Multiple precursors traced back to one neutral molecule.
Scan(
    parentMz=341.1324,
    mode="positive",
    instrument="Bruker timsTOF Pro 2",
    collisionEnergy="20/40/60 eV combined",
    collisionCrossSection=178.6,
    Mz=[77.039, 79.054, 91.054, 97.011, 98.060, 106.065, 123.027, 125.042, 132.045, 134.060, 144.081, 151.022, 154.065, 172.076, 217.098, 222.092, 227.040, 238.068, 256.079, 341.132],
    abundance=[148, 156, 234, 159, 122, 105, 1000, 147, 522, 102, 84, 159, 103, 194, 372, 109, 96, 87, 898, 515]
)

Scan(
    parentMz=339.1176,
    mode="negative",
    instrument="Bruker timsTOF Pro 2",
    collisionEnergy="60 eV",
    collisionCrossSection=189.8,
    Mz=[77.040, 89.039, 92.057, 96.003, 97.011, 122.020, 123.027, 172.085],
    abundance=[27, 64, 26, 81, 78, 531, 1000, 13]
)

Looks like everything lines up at 340.1251 from 341.1324 as [M+H]+, 340.1249 from 339.1176 as [M-H]- neutral.
formula	C19H20N2O2S
fragments	from the [M+H]+ precursor, 256.079 C15H14NOS+, 217.098 C12H13N2O2+, 132.045 C8H6NO+, 123.027 C7H7S+, 91.054 C7H7+
smiles	C1CCN(Cc2cccc(NC(=O)c3sccc3C3CC3)c2)C1=O
